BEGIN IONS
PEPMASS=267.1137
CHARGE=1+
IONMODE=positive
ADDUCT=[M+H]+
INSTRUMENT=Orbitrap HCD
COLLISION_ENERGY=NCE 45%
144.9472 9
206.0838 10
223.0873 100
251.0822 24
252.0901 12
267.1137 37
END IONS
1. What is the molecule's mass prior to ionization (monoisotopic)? 266.1055
2. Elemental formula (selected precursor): C16H15N2O2+
3. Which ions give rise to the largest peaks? 252.0901 C15H12N2O2+, 251.0822 C15H11N2O2+, 223.0873 C14H11N2O+, 206.0838 C14H10N2+
4. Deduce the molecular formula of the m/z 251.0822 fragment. C15H11N2O2+
5. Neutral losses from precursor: CH3 (a methyl radical) to 252.0901
6. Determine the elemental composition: C16H14N2O2
7. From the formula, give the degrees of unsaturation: 11
8. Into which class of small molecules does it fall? Organoheterocyclic compounds > Diazanaphthalenes > Benzodiazines
9. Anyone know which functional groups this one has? methoxy; benzene ring
10. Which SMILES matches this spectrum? c12cc(OC)c(OC)cc1ncc(-c1ccccc1)n2
